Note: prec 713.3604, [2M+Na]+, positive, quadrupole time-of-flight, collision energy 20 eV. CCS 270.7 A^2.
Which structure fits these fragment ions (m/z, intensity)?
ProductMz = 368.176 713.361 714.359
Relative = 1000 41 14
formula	C19H24FN3O2
